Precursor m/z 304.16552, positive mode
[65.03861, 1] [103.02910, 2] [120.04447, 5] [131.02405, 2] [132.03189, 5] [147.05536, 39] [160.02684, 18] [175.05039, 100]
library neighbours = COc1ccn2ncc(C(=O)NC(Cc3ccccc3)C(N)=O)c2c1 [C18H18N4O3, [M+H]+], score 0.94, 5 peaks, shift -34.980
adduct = [M+H]+
candidate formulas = C16H21N3O3 (-0.2 ppm), C11H24F3N3OS (-3.2 ppm), C13H22FN3O4 (-3.9 ppm); 12 CHNOPSFCl formulas within 5 ppm
formula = C16H21N3O3
precursor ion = C16H22N3O3+
groups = amide; methoxy; pyridine; piperidine; pyrazole
smiles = COC1(C)CCCN(C(=O)c2cnn3cc(OC)ccc23)C1
instrument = Orbitrap ID-X
collision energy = NCE 60
